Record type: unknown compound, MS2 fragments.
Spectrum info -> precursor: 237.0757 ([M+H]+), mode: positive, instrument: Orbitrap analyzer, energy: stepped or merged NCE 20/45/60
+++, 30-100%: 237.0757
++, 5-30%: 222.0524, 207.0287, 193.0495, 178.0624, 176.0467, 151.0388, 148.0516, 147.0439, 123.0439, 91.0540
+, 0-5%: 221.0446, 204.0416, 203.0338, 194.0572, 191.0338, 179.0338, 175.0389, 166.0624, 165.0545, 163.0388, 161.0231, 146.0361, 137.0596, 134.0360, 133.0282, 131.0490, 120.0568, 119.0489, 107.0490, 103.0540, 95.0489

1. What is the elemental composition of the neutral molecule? C12H12O5
2. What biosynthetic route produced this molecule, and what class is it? Shikimates and Phenylpropanoids > Coumarins > Simple coumarins
3. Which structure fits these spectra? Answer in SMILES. COc1cc2ccc(=O)oc2c(OC)c1OC
4. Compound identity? Dimethylfraxetin
